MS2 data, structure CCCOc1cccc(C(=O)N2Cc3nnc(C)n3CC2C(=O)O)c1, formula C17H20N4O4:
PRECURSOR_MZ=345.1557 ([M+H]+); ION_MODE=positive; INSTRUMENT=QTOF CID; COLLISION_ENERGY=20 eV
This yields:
x 96.056; height 21; annotation C4H6N3+
x 137.083; height 29; annotation C6H9N4+
x 163.076; height 1000; annotation C10H11O2+
x 165.079; height 52; annotation C7H9N4O+
x 301.167; height 97; annotation C16H21N4O2+
x 327.145; height 57; annotation C17H19N4O3+
x 345.156; height 428; annotation C17H21N4O4+
Ion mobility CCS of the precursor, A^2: 188.6
